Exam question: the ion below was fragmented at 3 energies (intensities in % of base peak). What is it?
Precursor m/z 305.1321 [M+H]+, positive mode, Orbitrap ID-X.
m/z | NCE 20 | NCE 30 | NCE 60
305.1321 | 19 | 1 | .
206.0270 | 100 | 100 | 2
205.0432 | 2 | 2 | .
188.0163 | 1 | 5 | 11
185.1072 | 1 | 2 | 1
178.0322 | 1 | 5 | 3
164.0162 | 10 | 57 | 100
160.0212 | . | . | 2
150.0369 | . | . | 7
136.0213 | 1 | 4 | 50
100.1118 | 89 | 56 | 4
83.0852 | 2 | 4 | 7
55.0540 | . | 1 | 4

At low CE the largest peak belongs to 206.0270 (C10H8NO2S+); by high CE, 164.0162 (C8H6NOS+) is largest.
fragments: 206.0270 C10H8NO2S+, 188.0163 C10H6NOS+, 164.0162 C8H6NOS+, 136.0213 C7H6NS+, 100.1118 C6H14N+
formula: C16H20N2O2S
smiles: O=C(CC1Sc2ccccc2NC1=O)NC1CCCCC1
